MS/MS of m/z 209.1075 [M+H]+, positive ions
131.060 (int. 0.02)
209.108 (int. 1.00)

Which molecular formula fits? C14H12N2. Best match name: Bendazol. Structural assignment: n1c(Cc2ccccc2)[nH]c2ccccc12. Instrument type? Orbitrap ID-X. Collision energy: NCE 20.
